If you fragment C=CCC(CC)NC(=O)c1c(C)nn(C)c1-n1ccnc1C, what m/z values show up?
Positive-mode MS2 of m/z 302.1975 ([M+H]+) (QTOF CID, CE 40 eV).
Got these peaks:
abundant: 162.067,175.098,203.093. less abundant: 119.061,134.072,135.064,136.088,138.068,179.094,188.071,220.120,246.136.
